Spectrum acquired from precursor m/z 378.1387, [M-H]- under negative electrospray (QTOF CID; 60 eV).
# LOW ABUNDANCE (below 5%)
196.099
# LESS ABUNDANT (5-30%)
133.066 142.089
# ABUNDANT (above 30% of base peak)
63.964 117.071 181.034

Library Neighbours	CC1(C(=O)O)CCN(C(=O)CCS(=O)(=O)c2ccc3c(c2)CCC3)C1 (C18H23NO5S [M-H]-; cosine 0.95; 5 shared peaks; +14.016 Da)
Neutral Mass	379.1453
Formula	C19H25NO5S
Smiles	c1c(S(=O)(=O)CCC(=O)N2CCC(C)(C(=O)O)CC2)ccc2c1CCC2
